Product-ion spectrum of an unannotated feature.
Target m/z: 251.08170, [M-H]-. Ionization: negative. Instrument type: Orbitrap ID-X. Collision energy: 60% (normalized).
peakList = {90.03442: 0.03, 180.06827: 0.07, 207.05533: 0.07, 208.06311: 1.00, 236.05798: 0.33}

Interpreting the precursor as [M-H]- gives M = 251.08170 + 1.0073, i.e. 252.0890 Da.
Even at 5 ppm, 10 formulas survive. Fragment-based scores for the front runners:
C7H13F5N2O2 -2.9 ppm, 93%
C15H12N2O2 -3.6 ppm, 100%
C6H14FN6O2P -4.0 ppm, 100%
C7H14ClFN6O -4.7 ppm, 93%
Candidate C15H12N2O2 preferred (-3.6 ppm, RDBE 11); candidates such as C6H14FN6O2P achieve the same coverage only with more heteroatom kinds.
Peak-by-peak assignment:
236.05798 C14H8N2O2-, loss of a methyl radical (CH3)
208.06311 C13H8N2O-, loss of C2H3O
207.05533 C13H7N2O-, loss of C2H4O
Observed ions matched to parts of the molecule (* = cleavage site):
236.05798 *Oc1cccc(-c2nc(=O)c3ccccc3[nH]2)c1
Everything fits COc1cccc(-c2nc(=O)c3ccccc3[nH]2)c1, a C15H12N2O2 molecule.
